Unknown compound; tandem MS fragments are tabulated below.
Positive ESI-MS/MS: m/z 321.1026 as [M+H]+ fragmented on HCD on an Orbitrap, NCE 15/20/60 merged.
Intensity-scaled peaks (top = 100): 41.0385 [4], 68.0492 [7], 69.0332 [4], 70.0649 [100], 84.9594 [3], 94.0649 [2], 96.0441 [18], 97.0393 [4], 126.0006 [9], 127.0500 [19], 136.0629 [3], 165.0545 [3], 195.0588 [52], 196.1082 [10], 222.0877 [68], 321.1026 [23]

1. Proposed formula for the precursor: C14H17N4O3S+
2. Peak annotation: 222.0877 C10H12N3O3+, 195.0588 C9H11N2OS+, 127.0500 C5H7N2O2+, 96.0441 C5H6NO+, 70.0649 C4H8N+
3. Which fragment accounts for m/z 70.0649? C4H8N+
4. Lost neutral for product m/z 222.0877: C4H5NS
5. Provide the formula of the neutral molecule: C14H16N4O3S
6. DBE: 9
7. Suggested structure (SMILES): n1ccnc(OC2CCN(C(=O)Nc3cccs3)C2)c1OC
